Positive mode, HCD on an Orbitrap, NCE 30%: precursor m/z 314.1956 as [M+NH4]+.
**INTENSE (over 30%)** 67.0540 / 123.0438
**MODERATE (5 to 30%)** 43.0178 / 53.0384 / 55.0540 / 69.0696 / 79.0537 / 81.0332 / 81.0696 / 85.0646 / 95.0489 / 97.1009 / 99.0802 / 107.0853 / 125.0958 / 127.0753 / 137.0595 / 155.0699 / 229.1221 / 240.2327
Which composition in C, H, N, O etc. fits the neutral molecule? C16H24O5. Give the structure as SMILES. COC1C(=O)CCC2(CO2)C1(O)C1(C)OC1CC=C(C)C. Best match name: Ovalicin. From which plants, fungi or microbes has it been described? Pseudallescheria boydii.
